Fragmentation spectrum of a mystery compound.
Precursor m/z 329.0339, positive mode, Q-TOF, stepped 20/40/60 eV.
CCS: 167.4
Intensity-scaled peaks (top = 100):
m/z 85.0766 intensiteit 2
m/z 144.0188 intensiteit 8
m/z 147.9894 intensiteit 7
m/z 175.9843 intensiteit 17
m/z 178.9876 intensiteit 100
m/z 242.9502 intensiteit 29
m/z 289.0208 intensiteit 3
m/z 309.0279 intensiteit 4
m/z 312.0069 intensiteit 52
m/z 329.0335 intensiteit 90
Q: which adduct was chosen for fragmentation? [M+H]+. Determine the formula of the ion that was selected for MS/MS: C11H13ClF3N2O2S+. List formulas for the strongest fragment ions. 312.0069 C11H10ClF3NO2S+; 309.0279 C11H12ClF2N2O2S+; 242.9502 C7H3ClF3O2S+; 178.9876 C7H3ClF3+. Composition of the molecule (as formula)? C11H12ClF3N2O2S. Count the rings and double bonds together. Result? 5. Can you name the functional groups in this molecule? primary amine, sulfonamide, benzene ring, pyrrolidine, trifluoromethyl, aryl chloride. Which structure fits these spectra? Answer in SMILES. NC1CCN(S(=O)(=O)c2ccc(Cl)cc2C(F)(F)F)C1. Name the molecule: (3S)-1-[4-chloro-2-(trifluoromethyl)benzenesulfonyl]pyrrolidin-3-amine.
